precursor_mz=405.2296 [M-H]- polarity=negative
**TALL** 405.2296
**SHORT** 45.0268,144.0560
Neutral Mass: 406.2369
Formula: C24H30N4O2
Smiles: CCCCN(CCCNc1nc(C(=O)OCC)nc2ccccc12)c1ccccc1
Name: ethyl 4-({3-[butyl(phenyl)amino]propyl}amino)quinazoline-2-carboxylate
Instrument: Orbitrap ID-X
Collision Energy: NCE 20
